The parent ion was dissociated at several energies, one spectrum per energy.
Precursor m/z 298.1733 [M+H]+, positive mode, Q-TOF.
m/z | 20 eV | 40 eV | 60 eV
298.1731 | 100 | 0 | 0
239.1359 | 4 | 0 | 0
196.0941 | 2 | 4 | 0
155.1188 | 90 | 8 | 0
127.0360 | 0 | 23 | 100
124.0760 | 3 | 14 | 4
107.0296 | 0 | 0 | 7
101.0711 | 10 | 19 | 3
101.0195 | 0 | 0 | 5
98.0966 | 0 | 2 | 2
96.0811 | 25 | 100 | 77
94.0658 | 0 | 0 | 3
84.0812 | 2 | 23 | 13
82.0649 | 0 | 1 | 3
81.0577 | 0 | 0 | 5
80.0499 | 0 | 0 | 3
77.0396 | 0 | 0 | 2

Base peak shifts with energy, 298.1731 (C15H22F2N3O+) first, then 127.0360 (C7H5F2+) at the top of the ramp.
Q: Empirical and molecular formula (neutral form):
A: C15H21F2N3O
Q: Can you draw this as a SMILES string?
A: CNC(=O)CN1CCC(NCc2ccc(F)cc2F)CC1
